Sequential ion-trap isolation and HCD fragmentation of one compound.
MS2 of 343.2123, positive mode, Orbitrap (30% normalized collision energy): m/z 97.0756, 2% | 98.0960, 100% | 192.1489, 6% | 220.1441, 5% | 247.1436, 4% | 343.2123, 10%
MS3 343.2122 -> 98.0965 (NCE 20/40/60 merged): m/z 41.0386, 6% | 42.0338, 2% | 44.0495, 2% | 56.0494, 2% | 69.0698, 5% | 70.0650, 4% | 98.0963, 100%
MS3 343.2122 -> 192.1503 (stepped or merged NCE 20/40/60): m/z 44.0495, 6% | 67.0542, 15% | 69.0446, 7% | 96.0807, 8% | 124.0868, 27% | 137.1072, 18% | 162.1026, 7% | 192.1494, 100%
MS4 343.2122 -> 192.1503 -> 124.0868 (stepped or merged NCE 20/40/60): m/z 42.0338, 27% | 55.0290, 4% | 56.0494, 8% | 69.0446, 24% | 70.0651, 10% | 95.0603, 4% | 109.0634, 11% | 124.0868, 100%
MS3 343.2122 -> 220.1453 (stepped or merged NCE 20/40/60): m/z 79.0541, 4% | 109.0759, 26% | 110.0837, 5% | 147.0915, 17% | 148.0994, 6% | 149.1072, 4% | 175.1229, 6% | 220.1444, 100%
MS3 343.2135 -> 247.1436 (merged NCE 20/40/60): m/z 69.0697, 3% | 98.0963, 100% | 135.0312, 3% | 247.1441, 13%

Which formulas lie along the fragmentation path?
C19H27N4O2+ -(C13H15N3O2)-> C6H12N+
C19H27N4O2+ -(C8H9NO2)-> C11H18N3+
C19H27N4O2+ -(C7H9NO)-> C12H18N3O+
C19H27N4O2+ -(C5H8N2)-> C14H19N2O2+
{"adduct": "[M+H]+", "formula": "C19H26N4O2", "smiles": "CCc1nccn1CC1CCN(C(=O)Nc2ccccc2OC)CC1"}
